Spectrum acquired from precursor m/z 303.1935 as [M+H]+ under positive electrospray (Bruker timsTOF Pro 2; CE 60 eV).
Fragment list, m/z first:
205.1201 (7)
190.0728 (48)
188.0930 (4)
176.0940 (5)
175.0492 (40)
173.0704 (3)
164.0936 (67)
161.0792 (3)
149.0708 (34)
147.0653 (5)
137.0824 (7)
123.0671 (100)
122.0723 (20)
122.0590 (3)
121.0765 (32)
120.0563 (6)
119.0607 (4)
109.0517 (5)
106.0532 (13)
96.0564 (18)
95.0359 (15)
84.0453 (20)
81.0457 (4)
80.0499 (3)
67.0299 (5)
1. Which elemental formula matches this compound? C15H22N6O
2. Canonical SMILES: CCc1cc(NC2CC(=O)N(C(C)(C)C)C2)n2ncnc2n1
3. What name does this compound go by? 1-tert-butyl-4-({5-ethyl-[1,2,4]triazolo[1,5-a]pyrimidin-7-yl}amino)pyrrolidin-2-one
